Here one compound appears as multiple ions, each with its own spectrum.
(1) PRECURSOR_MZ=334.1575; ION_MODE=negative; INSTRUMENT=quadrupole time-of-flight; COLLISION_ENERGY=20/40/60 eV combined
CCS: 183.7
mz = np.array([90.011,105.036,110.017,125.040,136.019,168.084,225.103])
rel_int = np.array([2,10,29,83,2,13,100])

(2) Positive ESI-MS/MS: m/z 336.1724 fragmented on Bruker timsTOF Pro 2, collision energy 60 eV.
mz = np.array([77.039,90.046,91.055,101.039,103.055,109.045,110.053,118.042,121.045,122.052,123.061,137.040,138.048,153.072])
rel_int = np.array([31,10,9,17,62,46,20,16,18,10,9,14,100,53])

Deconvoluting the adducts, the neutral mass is 335.1648 from 334.1575 as [M-H]-, 335.1651 from 336.1724 as [M+H]+.
1. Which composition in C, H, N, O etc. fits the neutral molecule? C17H22FN3O3
2. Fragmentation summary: from the [M+H]+ precursor, 153.072 C9H10FO+, 110.053 C7H7F+, 109.045 C7H6F+, 103.055 C8H7+, 77.039 C6H5+
3. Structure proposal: c1c(C(C)NC(=O)N(C)Cc2c(C)noc2C)ccc(OC)c1F
